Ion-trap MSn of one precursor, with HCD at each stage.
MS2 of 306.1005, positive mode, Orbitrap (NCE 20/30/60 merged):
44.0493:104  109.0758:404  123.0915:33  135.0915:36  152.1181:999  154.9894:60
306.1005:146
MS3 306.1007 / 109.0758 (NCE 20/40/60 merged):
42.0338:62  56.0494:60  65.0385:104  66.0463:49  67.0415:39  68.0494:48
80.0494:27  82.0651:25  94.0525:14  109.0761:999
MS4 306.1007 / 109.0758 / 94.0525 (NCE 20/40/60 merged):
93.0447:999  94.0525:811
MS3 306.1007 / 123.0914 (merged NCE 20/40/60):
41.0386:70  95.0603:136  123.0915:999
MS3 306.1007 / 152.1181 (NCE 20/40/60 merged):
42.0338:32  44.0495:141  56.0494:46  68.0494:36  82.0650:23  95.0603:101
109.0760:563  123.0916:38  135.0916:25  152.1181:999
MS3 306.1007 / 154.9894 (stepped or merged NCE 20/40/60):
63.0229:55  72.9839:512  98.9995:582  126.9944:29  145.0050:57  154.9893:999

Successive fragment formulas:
C15H17ClN3O2+, minus C9H8ClNO2 gives C6H9N2+, minus CH3 gives C5H6N2+
C15H17ClN3O2+, minus C8H6ClNO2 gives C7H11N2+
C15H17ClN3O2+, minus C7H3ClO2 gives C8H14N3+
C15H17ClN3O2+, minus C8H13N3 gives C7H4ClO2+
- Ion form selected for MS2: [M+H]+
- Elemental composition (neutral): C15H16ClN3O2
- Resolved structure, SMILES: Cn1ncc2c1CCCN(C(=O)c1ccc(Cl)cc1O)C2
